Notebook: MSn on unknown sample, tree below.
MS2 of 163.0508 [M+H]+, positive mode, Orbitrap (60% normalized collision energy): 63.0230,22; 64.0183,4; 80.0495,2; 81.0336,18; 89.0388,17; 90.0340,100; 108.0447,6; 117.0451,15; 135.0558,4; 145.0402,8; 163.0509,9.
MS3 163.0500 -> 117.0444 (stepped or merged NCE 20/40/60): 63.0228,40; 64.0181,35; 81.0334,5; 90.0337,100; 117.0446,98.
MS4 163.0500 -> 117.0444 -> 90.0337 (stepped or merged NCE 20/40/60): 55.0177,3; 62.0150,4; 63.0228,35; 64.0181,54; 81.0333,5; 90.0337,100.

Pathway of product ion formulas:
C8H7N2O2+ -(CH2O2)-> C7H5N2+ -(CHN)-> C6H4N+
{"formula": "C8H6N2O2", "smiles": "O=C(O)c1n[nH]c2ccccc12", "name": "Indazole-3-carboxylic acid"}
